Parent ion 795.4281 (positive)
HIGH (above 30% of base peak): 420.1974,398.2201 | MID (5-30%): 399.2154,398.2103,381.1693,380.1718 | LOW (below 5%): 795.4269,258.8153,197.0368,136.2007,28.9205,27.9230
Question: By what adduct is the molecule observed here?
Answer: [2M+H]+
Question: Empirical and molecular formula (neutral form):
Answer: C21H27N5O3
Question: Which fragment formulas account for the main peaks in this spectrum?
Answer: 398.2201 C21H28N5O3+, 380.1718 C20H22N5O3+
Question: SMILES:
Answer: c1(C2(CNC(=O)C3CC(=O)N(CCOC)C3c3nccn3C)CC2)ccccn1
Question: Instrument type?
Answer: Bruker timsTOF Pro 2
Question: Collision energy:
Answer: 20/40/60 eV combined
Question: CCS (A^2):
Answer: 267.0
